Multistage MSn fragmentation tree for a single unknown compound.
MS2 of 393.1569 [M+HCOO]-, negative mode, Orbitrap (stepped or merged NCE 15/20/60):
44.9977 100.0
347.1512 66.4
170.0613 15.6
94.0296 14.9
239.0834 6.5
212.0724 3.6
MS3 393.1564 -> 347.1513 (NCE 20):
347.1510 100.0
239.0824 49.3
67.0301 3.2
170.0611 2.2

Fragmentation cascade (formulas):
C21H21N4O4- -(CH2O2)-> C20H19N4O2-
Based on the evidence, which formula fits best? C20H20N4O2. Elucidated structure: O(c1ccc(C(=O)NC2CC(Cn3cccn3)C2)cc1)c1cccnc1.
